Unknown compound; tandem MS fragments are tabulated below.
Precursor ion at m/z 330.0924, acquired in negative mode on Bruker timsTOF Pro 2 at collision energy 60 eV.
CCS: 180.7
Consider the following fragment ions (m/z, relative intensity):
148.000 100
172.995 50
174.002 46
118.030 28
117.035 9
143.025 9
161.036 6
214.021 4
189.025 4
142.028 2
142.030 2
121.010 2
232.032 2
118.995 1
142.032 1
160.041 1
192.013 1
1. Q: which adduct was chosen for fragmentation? [M-H]-
2. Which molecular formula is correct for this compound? C16H17N3O3S
3. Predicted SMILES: NC(=O)c1cc(-c2csc(CCN3CCCC3=O)n2)ccc1O
